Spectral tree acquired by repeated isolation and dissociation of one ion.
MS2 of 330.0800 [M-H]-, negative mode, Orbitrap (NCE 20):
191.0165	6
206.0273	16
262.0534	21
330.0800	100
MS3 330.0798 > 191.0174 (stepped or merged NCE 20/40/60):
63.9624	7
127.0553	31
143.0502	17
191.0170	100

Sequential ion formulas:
C17H16NO4S- -(C7H9NO2)-> C10H7O2S-
Question: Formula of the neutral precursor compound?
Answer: C17H17NO4S
Question: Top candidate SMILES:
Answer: CC(O)(CNS(=O)(=O)c1cccc2ccccc12)c1ccco1
